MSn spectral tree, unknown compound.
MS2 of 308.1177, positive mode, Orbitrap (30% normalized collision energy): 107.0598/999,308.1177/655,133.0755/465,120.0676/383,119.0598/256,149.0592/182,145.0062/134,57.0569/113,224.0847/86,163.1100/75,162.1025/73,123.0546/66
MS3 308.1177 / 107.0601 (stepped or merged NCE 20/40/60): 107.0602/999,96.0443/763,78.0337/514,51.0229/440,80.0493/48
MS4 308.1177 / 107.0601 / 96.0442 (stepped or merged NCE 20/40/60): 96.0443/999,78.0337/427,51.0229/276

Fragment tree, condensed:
C13H18N5O2S+, minus C7H11N3O2S gives C6H7N2+
{"adduct": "[M+H]+", "formula": "C13H17N5O2S", "smiles": "CN(C1CN(c2ccccn2)C1)S(=O)(=O)c1cnn(C)c1"}
